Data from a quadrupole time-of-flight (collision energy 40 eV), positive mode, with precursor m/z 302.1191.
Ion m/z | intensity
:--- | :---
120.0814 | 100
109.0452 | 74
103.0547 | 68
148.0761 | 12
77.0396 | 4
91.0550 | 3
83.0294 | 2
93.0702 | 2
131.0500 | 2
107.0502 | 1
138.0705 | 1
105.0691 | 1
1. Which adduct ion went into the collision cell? [M+H]+
2. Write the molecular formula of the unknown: C17H16FNO3
3. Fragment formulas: 148.0761 C9H10NO+, 109.0452 C7H6F+, 103.0547 C8H7+
4. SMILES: O=C(Cc1ccc(F)cc1)NCC(C(=O)O)c1ccccc1
